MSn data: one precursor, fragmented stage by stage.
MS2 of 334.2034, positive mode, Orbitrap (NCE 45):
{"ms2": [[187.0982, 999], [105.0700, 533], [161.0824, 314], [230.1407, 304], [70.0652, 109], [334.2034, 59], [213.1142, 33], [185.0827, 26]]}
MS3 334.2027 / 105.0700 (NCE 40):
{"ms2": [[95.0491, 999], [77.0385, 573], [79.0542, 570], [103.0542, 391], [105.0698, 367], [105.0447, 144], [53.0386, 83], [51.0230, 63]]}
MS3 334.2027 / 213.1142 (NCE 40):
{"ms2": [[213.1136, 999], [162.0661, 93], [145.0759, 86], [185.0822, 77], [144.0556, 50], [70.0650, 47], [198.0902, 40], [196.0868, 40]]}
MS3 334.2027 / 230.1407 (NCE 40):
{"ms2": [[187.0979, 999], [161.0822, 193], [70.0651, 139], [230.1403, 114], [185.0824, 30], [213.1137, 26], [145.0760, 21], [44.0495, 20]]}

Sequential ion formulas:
C20H24N5+, minus C12H15N5 gives C8H9+
C20H24N5+, minus C8H11N gives C12H13N4+
C20H24N5+, minus C8H8 gives C12H16N5+
ADDUCT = [M+H]+
FORMULA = C20H23N5
NAME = N-[(1S)-1-phenylethyl]-2-piperazin-1-ylquinazolin-4-amine
SMILES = CC(Nc1nc(N2CCNCC2)nc2ccccc12)c1ccccc1
